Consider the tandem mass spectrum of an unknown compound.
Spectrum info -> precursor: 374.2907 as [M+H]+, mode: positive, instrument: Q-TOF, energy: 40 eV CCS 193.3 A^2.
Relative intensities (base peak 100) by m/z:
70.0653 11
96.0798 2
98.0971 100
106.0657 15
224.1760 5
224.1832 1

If [M+H]+ is correct, the neutral compound is 374.2907 - 1.0073 = 373.2834 Da.
Considering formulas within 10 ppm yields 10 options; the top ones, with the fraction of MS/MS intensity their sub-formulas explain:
C21H35N5O -2.0 ppm, 99%
C18H36FN5O2 -5.0 ppm, 100%
C21H40FNOS +5.2 ppm, 96%
C24H39NS +8.3 ppm, 95%
Parsimony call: C21H35N5O (-2.0 ppm, RDBE 7) beats C18H36FN5O2, which covers the fragments equally but needs more heteroatom kinds.
Reading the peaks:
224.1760 C12H22N3O+, loss of C9H14N2
106.0657 C7H8N+, loss of C14H28N4O
98.0971 C6H12N+, loss of C15H24N4O
70.0653 C4H8N+, loss of C17H28N4O
Substructures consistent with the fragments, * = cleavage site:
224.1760 *C(=O)NC1CCN(C2CCN(C)CC2)CC1
106.0657 *C(C)c1cccnc1
98.0971 *C1CCN(C)CC1
The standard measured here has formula C21H35N5O and structure CCN(C(=O)NC1CCN(C2CCN(C)CC2)CC1)C(C)c1cccnc1.
